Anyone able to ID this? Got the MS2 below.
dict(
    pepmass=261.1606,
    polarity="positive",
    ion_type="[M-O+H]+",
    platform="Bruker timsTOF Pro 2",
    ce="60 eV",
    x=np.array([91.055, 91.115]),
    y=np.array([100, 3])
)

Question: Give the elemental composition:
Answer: C15H20N2O3
Question: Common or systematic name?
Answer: 3-(methoxymethyl)-N-(2-oxoazepan-3-yl)benzamide
Question: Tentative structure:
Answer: COCc1cccc(C(=O)NC2CCCCNC2=O)c1
